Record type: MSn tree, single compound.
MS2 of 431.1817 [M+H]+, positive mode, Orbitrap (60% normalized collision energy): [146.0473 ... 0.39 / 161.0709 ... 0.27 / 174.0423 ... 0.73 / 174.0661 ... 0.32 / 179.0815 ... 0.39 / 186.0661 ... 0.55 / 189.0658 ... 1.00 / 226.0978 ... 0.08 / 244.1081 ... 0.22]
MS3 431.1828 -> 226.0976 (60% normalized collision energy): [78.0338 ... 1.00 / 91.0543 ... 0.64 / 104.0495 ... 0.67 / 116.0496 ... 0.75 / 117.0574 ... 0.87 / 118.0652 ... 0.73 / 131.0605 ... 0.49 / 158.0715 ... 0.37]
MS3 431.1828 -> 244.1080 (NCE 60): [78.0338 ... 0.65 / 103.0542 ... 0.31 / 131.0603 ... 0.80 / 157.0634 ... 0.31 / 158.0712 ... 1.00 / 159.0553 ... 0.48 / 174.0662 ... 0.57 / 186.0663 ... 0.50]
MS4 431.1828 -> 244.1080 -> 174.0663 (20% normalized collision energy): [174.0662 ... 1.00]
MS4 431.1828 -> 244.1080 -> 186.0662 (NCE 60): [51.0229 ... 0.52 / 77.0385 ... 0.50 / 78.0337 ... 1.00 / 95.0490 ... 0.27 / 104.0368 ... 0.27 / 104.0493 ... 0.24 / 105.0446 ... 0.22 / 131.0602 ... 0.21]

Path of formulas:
C23H23N6O3+ -(C10H11N3O2)-> C13H12N3O+
C23H23N6O3+ -(C10H9N3O)-> C13H14N3O2+ -(C4H6O)-> C9H8N3O+
C23H23N6O3+ -(C10H9N3O)-> C13H14N3O2+ -(C3H6O)-> C10H8N3O+
Q: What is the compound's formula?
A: C23H22N6O3
Q: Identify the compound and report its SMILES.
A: COc1c2ccc(C(=O)N3CC(Cn4nc(-c5cccnc5)ccc4=O)C3)cc2nn1C
